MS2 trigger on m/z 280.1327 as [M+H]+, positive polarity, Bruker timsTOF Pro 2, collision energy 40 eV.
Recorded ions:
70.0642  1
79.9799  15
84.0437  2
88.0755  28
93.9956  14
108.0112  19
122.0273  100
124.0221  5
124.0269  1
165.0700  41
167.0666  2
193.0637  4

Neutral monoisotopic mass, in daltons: 279.1253. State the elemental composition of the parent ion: C10H22N3O4S+. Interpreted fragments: 165.0700 C5H13N2O2S+; 122.0273 C3H8NO2S+; 88.0755 C4H10NO+. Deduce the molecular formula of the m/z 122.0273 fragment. C3H8NO2S+. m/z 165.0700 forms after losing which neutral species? C5H9NO2. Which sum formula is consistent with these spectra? C10H21N3O4S. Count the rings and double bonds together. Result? 2. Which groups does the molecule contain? amide; sulfonamide; morpholine. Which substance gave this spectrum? N-ethyl-2-[ethyl(morpholine-4-sulfonyl)amino]acetamide. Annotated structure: CCNC(=O)CN(CC)S(=O)(=O)N1CCOCC1.
